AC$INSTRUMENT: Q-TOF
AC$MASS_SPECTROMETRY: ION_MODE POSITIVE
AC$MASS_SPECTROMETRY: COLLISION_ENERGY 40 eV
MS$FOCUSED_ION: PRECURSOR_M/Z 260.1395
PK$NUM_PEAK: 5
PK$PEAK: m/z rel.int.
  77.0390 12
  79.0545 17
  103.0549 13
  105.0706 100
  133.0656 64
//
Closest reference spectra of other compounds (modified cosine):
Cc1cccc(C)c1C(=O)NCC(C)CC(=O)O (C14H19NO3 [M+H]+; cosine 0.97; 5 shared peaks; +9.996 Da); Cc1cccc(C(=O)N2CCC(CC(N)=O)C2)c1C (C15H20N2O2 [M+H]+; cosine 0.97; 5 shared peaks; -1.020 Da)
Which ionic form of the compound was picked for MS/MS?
[M+H]+
Uncharged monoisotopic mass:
259.1321
Formulas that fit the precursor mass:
C6H19ClFN7O (-0.5 ppm), C14H17N3O2 (+0.6 ppm), C9H20F3N3S (-3.0 ppm), C9H17F4N3O (+5.6 ppm), C12H22NO3P (-5.8 ppm); 12 CHNOPSFCl formulas within 10 ppm
What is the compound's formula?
C14H17N3O2
Any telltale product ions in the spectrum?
77.0390 = phenyl
Translate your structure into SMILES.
n1conc1C(C)CNC(=O)c1cc(C)cc(C)c1
